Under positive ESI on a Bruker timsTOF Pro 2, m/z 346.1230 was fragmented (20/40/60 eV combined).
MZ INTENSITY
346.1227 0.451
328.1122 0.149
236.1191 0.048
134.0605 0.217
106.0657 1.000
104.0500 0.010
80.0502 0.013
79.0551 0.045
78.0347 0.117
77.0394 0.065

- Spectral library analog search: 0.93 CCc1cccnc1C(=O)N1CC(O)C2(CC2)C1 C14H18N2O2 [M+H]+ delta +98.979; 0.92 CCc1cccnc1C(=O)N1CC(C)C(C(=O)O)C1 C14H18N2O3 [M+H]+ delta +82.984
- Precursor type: [M+H]+
- Neutral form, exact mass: 345.1147
- Which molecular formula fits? C17H19N3O3S
- Which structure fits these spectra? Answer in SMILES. CCc1cccnc1C(=O)Nc1cccc(N2CCCS2(=O)=O)c1
